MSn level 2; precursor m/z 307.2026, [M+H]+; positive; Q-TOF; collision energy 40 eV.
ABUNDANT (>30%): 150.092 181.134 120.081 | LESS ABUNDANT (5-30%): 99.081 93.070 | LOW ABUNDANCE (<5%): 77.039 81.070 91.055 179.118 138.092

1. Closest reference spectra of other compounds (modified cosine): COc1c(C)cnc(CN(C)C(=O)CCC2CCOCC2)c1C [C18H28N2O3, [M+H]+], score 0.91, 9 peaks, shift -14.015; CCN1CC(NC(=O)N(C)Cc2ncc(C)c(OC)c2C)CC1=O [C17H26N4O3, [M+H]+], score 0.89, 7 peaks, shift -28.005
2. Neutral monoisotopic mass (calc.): 306.1943
3. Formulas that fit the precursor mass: C14H27FN2O4 (-0.5 ppm), C17H26N2O3 (+3.2 ppm), C17H26F4 (-5.7 ppm); 15 CHNOPSFCl formulas within 10 ppm
4. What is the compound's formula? C17H26N2O3
5. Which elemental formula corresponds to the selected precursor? C17H27N2O3+
6. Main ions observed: 181.134 C10H17N2O+, 150.092 C9H12NO+, 120.081 C8H10N+, 99.081 C6H11O+, 93.070 C7H9+, 77.039 C6H5+
7. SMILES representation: COc1c(C)cnc(CN(C)C(=O)C2CCCOC2C)c1C
